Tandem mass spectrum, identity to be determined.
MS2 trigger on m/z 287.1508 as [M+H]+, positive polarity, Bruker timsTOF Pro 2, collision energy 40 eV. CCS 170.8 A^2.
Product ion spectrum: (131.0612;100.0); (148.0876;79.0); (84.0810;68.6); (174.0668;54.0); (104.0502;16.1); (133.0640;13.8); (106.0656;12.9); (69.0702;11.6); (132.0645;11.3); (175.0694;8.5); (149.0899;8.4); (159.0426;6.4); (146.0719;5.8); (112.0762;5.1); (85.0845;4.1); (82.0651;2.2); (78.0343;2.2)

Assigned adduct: [M+H]+. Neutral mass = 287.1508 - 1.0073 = 286.1435 Da.
10 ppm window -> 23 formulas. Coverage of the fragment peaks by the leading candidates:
C8H18N10S -0.5 ppm, 77%
C15H18N4O2 +1.9 ppm, 95%
C12H19FN4O3 -2.1 ppm, 54%
C13H23N2O3P -3.9 ppm, 56%
C8H15FN10O +7.3 ppm, 95%
Tied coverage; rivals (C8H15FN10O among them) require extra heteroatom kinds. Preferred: C15H18N4O2, +1.9 ppm, RDBE 9.
Sub-formulas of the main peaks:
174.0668 C9H8N3O+, loss of C6H11NO
148.0876 C8H10N3+, loss of C7H9NO2
146.0719 C8H8N3+, loss of C7H11NO2
131.0612 C8H7N2+, loss of C7H12N2O2
112.0762 C6H10NO+, loss of C9H9N3O
106.0656 C7H8N+, loss of C8H11N3O2
104.0502 C7H6N+, loss of C8H13N3O2
84.0810 C5H10N+, loss of C10H9N3O2; tetrahydropyridinium (piperidine type)
69.0702 C5H9+, loss of C10H10N4O2
Rough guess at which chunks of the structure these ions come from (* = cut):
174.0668 *c1nc(-c2ncccc2CC)no1
112.0762 *C1(C)CCCNC1=O
106.0656 *c1ncccc1CC
104.0502 *c1ncccc1CC
Identified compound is 3-[3-(3-ethylpyridin-2-yl)-1,2,4-oxadiazol-5-yl]-3-methylpiperidin-2-one; C15H18N4O2; C1CCNC(=O)C1(C)c1nc(-c2ncccc2CC)no1
